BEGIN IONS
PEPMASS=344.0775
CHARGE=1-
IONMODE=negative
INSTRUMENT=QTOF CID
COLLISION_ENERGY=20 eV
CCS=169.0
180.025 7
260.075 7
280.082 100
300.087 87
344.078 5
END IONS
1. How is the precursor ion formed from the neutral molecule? [M-H]-
2. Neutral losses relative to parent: CO2 (carbon dioxide) to 300.087
3. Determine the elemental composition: C15H17F2NO4S
4. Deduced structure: O=C(O)C1CN(S(=O)(=O)c2ccc3c(c2)CCC3)CCC1(F)F
